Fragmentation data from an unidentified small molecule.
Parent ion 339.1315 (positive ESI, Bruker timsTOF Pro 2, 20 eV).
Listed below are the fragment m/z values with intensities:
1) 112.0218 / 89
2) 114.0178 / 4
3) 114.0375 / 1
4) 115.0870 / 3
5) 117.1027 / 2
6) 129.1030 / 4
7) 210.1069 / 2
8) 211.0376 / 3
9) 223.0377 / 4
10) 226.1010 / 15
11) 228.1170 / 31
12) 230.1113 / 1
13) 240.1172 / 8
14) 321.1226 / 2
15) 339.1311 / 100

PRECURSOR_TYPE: [M+H]+
Assigned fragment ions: 228.1170 C10H18N3OS+, 226.1010 C10H16N3OS+, 112.0218 C5H6NS+
Give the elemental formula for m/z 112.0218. C5H6NS+
Provide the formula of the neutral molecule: C15H22N4OS2
Which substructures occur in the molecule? alcohol, tertiary amine, thiazole
SMILES: Cc1ncc(CN2CCN(Cc3cnc(C)s3)CC(O)C2)s1
Compound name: 1,4-bis[(2-methyl-1,3-thiazol-5-yl)methyl]-1,4-diazepan-6-ol
